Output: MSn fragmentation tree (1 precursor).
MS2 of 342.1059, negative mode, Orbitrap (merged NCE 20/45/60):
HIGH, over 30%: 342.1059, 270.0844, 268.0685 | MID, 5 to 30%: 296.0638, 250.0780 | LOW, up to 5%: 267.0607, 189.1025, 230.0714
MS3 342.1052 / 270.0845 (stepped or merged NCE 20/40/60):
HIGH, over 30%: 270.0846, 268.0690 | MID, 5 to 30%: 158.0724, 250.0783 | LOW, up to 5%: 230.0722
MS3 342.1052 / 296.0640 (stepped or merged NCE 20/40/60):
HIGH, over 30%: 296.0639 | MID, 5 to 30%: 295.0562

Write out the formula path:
C18H14F2N3O2-, minus C3H4O2 gives C15H10F2N3-
C18H14F2N3O2-, minus C2H6O gives C16H8F2N3O-
1. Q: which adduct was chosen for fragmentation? [M-H]-
2. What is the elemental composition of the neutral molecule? C18H15F2N3O2
3. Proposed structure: CCOC(=O)c1cnc2nc(C)ccc2c1Nc1ccc(F)c(F)c1
